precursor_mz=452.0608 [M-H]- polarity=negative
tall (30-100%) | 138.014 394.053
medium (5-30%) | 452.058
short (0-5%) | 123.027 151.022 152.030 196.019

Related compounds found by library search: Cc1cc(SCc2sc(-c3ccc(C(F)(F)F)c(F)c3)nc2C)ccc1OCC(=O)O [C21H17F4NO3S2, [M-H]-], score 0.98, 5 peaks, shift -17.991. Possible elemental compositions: C21H18F3NO3S2 (+0.1 ppm), C17H24ClNO7S2 (-0.4 ppm), C13H18Cl2FN9O2S (+3.4 ppm), C20H18Cl2FN3O4 (+4.9 ppm); 171 CHNOPSFCl formulas within 5 ppm. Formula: C21H18F3NO3S2. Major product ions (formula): 138.014 C7H6OS-. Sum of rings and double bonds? 12. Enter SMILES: O=C(O)COc1ccc(SCc2sc(-c3ccc(C(F)(F)F)cc3)nc2C)cc1C. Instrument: Orbitrap ID-X. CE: 20% (normalized).
